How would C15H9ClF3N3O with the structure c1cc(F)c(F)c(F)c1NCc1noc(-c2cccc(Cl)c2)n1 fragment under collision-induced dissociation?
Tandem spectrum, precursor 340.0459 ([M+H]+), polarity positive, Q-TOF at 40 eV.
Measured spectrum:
111.000 (18), 132.019 (6), 133.027 (4, C6H4F3+), 138.996 (28), 158.022 (4, C7H3F3N+), 160.038 (100, C7H5F3N+), 185.033 (5)
Collision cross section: 175.3
